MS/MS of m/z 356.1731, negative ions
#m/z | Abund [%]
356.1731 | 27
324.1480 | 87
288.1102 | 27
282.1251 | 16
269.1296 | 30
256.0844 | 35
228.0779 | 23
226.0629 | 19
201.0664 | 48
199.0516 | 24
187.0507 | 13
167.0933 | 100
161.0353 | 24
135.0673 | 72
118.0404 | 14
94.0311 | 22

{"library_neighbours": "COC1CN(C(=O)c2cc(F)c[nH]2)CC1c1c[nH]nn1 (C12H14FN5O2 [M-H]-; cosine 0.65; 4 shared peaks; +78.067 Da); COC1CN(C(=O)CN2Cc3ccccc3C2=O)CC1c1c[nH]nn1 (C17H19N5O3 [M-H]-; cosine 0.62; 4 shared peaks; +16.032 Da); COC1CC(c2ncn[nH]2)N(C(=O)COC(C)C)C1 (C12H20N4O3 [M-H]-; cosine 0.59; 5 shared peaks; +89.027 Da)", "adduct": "[M-H]-", "formula": "C18H23N5O3", "smiles": "COC1CN(C(=O)c2ccc(OC3CCCC3)nc2)CC1c1c[nH]nn1", "instrument": "Bruker timsTOF Pro 2", "collision_energy": "40 eV", "ccs": "201.3"}
